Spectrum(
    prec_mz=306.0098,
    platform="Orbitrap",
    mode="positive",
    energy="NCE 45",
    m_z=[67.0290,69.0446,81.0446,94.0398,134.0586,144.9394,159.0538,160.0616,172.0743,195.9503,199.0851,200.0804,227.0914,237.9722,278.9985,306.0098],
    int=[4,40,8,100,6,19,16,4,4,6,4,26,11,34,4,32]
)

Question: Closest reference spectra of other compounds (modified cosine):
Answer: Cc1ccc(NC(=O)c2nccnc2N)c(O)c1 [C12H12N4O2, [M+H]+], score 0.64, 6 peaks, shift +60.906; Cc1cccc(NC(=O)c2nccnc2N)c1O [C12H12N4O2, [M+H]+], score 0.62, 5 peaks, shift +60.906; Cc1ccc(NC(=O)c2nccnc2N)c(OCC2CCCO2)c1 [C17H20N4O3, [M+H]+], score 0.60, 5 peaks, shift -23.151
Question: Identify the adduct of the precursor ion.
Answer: [M+H]+
Question: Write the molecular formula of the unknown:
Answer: C10H8BrN7
Question: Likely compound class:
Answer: Diazines / Pyrimidines and pyrimidine derivatives
Question: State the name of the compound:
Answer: Taminadenant
Question: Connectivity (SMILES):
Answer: Brc1c(N)nc(-n2cccn2)nc1-n1cccn1
